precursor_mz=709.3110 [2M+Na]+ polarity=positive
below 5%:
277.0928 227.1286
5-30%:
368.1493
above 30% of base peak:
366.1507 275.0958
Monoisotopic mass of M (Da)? 343.1606. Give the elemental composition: C20H25NO2S. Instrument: Bruker timsTOF Pro 2. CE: 40 eV. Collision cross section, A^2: 260.6.
